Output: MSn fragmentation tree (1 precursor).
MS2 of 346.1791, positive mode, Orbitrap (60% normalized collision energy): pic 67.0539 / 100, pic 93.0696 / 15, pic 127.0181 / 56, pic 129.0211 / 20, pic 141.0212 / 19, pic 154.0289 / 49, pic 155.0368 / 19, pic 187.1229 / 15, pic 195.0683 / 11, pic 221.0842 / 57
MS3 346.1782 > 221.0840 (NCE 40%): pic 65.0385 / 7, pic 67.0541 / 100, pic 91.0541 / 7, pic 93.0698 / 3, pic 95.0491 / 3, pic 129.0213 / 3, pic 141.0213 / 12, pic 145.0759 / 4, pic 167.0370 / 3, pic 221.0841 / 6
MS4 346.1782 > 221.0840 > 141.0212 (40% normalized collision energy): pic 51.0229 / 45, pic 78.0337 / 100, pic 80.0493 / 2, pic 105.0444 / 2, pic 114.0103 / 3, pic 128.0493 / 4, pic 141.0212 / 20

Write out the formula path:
C18H25ClN5+ -(C6H11N3)-> C12H14ClN2+ -(C6H8)-> C6H6ClN2+
The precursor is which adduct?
[M+H]+
Which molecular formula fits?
C18H24ClN5
Top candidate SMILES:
C1C2CCC(CC1n1cc(C(C)(C)C)nn1)N2c1ccncc1Cl
